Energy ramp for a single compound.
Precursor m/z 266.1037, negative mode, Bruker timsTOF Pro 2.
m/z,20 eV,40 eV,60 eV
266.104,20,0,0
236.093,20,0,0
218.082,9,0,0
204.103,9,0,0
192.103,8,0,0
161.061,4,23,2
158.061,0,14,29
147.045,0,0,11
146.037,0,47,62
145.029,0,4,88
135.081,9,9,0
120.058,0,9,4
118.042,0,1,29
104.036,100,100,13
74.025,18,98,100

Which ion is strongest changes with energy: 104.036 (C3H6NO3-) at the low end, 74.025 (C2H4NO2-) at the high end.
1. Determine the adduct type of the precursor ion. [M-H]-
2. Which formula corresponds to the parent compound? C13H17NO5
3. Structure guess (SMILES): c1(C)ccc(CC(=O)NC(CO)C(=O)O)cc1OC
